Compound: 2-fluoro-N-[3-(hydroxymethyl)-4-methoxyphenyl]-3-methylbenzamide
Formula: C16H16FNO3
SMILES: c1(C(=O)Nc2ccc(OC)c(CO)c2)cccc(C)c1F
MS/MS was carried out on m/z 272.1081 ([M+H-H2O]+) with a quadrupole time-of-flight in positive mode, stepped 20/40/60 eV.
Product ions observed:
(77.038, 5) [C6H5+] / (79.054, 3) [C6H7+] / (83.029, 16) / (109.045, 41) [C7H6F+] / (137.040, 100) [C8H6FO+] / (198.072, 2) [C13H9FN+] / (199.079, 2) [C13H10FN+] / (242.098, 20) [C15H13FNO+] / (272.109, 11) [C16H15FNO2+]
